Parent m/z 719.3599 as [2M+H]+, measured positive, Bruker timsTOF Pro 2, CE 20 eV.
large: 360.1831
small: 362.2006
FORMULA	C18H22FN5O2
PRECURSOR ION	C36H45F2N10O4+
FRAGMENTS	360.1831 C18H23FN5O2+
